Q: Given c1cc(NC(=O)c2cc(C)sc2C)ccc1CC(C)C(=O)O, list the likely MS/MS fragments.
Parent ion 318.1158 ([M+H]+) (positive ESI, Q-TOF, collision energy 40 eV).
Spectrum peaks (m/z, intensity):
above 30% of base peak	139.022
5-30%	111.026, 113.042, 132.081
below 5%	77.038
